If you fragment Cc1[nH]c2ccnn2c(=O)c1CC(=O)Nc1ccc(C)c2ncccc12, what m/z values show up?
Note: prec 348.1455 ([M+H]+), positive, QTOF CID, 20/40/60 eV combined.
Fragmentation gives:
m/z 348.1467 : 335 "C19H18N5O2+" / 190.0617 : 245 "C9H8N3O2+" / 185.0718 : 115 "C11H9N2O+" / 162.0670 : 999 "C8H8N3O+" / 159.0925 : 676 "C10H11N2+" / 157.0764 : 31 "C10H9N2+" / 144.0697 : 37 "C9H8N2+" / 143.0724 : 21 "C10H9N+" / 142.0633 : 20 / 134.0615 : 119 / 108.0563 : 41 "C5H6N3+" / 106.0655 : 40 / 79.0547 : 25 / 77.0391 : 38 "C6H5+".
CCS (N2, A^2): 183.8
